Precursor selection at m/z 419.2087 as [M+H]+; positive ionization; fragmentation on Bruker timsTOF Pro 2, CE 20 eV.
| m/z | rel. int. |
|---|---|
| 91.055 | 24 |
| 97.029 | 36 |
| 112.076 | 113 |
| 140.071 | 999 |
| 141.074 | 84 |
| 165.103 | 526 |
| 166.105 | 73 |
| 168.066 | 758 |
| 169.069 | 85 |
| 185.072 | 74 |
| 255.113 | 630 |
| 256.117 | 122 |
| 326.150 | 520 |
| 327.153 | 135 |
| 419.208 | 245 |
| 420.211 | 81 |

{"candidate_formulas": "C17H26N10OS (+0.6 ppm), C24H26N4O3 (+2.2 ppm), C9H24F6N10O2 (+6.3 ppm); 124 CHNOPSFCl formulas within 10 ppm", "formula": "C24H26N4O3", "diagnostic_ions": "91.055 = benzyl/tropylium", "rdbe": "14", "groups": "amide; benzene ring; pyrazole", "smiles": "CN(CC(=O)Nc1ccccc1)C(=O)C1CCOC1c1cnn(Cc2ccccc2)c1"}
